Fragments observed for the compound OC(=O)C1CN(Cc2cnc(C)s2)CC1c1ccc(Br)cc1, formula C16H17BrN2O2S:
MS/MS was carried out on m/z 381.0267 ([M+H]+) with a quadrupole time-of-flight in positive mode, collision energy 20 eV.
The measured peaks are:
dominant [above 30% of base peak]: 112.0221
intermediate [5-30%]: 381.0283, 270.0135
